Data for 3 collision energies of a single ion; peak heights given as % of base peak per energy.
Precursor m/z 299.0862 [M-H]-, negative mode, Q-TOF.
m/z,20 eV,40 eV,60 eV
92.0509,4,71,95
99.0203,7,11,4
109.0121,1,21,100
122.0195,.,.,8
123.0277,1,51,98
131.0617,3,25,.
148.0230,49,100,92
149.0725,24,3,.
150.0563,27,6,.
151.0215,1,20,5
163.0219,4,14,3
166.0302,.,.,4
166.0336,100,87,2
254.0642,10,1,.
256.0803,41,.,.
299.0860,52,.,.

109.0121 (C6H5S-) becomes the base peak at high energy, while 166.0336 (C8H8NOS-) holds that role at low energy.
fragments	256.0803 C15H14NOS-, 166.0336 C8H8NOS-, 163.0219 C9H7OS-, 151.0215 C8H7OS-, 149.0725 C8H9N2O-, 148.0230 C8H6NS-, 131.0617 C8H7N2-, 123.0277 C7H7S-
formula	C16H16N2O2S
smiles	C(N)(=O)CNC(=O)c1ccc(C)cc1Sc1ccccc1
